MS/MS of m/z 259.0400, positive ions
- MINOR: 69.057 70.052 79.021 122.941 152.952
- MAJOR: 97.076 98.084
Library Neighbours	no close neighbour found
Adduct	[M+H]+
Formula	C11H12Cl2N2O
Precursor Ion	C11H13Cl2N2O+
Rdbe	6
Class	Benzenoids > Benzene and substituted derivatives > Halobenzenes
Smiles	CC(Oc1c(Cl)cccc1Cl)C1=NCCN1
Name	Lofexidine
Instrument	Orbitrap ID-X
Collision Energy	60% (normalized)
